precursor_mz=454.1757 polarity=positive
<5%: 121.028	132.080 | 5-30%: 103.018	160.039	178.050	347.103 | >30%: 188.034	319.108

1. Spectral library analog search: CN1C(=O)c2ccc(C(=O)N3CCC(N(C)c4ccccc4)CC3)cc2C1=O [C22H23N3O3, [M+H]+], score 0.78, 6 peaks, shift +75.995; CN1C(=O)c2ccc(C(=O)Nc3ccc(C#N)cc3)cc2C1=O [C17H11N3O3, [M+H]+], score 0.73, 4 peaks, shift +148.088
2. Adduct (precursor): [M+H]+
3. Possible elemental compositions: C27H23N3O4 (-1.0 ppm), C24H24FN3O5 (-3.5 ppm), C13H29F2N5O8S (-4.6 ppm); 111 CHNOPSFCl formulas within 5 ppm
4. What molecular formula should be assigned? C27H23N3O4
5. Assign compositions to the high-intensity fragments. 347.103 C20H15N2O4+; 319.108 C19H15N2O3+; 188.034 C10H6NO3+; 160.039 C9H6NO2+; 103.018 C7H3O+
6. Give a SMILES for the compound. Cc1ccccc1NC(=O)C1CCc2ccccc2N1C(=O)c1ccc2c(c1)C(=O)N(C)C2=O
7. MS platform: Orbitrap ID-X
8. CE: merged NCE 15/20/60
